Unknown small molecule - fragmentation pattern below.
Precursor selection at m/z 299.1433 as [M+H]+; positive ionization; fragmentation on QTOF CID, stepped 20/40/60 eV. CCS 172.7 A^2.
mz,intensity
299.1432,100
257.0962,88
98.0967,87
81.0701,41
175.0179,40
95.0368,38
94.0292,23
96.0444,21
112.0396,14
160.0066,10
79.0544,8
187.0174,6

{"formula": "C14H22N2O3S", "name": "3-[(2,2-dimethylpyrrolidin-1-yl)sulfonyl]-5-(propan-2-yloxy)pyridine", "smiles": "O=S(=O)(c1cncc(OC(C)C)c1)N1CCCC1(C)C"}
